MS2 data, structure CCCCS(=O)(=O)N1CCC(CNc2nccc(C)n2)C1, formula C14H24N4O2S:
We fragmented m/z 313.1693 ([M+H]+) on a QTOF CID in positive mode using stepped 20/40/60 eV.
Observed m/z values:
313.1704[100.0] [C14H25N4O2S+] 193.1456[3.4] [C10H17N4+] 162.1027[2.9] [C9H12N3+] 148.0872[11.6] [C8H10N3+] 134.0723[12.5] [C7H8N3+] 133.0764[2.2] [C8H9N2+] 122.0717[23.0] [C6H8N3+] 110.0717[13.0] [C5H8N3+]
94.0526[3.2] [C5H6N2+] 93.0452[5.0] [C5H5N2+] 84.0812[4.6] [C5H10N+] 82.0654[4.7] [C5H8N+]
Ion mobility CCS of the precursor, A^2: 170.2
